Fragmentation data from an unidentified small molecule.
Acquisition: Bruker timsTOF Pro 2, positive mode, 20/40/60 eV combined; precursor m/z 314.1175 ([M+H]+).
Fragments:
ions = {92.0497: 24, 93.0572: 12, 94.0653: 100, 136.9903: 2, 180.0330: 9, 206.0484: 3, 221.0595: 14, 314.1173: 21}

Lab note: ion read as [M+H]+, so M = 314.1175 - 1.0073 = 313.1102 Da.
Of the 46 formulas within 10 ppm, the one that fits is C16H16ClN5 (+2.6 ppm, RDBE 11).
Fragment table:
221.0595 C10H10ClN4+, loss of C6H7N
206.0484 C10H9ClN3+, loss of C6H8N2
180.0330 C8H7ClN3+, loss of C8H10N2
94.0653 C6H8N+, loss of C10H9ClN4
93.0572 C6H7N+, loss of C10H10ClN4
92.0497 C6H6N+, loss of C10H11ClN4
Assigned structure N#Cc1cnc(N2CCN(Cc3cccnc3)CC2)c(Cl)c1; molecular formula C16H16ClN5.
